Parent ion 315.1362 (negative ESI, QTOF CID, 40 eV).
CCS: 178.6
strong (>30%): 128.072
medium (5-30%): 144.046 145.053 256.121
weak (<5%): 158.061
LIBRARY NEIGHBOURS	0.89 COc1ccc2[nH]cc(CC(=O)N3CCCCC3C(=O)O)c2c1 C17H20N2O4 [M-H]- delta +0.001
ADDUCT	[M-H]-
CANDIDATE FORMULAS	C9H22ClFN6O3 (+2.8 ppm), C17H20N2O4 (+3.7 ppm), C8H25N6O3PS (-3.7 ppm), C14H24ClF3O2 (+5.6 ppm), C11H21N6O3P (+7.0 ppm); 46 CHNOPSFCl formulas within 10 ppm
FORMULA	C17H20N2O4
SMILES	COc1ccc2[nH]cc(CC(=O)N3CCC(C)(C(=O)O)C3)c2c1
NAME	1-[2-(5-methoxy-1H-indol-3-yl)acetyl]-3-methylpyrrolidine-3-carboxylic acid
